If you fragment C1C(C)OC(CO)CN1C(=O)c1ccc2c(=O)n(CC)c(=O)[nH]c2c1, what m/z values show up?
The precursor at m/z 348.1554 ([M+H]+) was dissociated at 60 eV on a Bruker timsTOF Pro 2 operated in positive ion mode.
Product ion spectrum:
'78.035': 58
'90.034': 196
'105.045': 940
'106.029': 371
'118.030': 861
'133.041': 1000
'145.017': 21
'146.049': 20
'161.036': 671
'161.072': 581
'189.030': 38
'189.067': 329
'207.078': 32
'217.061': 170
'217.073': 53
CCS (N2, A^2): 187.1
